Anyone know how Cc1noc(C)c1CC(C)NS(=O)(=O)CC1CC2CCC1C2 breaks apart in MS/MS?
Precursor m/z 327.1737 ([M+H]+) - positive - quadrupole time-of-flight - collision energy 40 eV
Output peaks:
-----
155.119, 428
138.092, 999
120.081, 23
112.076, 26
110.061, 81
109.102, 331
107.086, 28
97.065, 46
96.081, 790
95.074, 188
94.066, 69
81.071, 164
81.058, 94
80.050, 62
79.055, 111
67.055, 42
-----
Collision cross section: 178.1
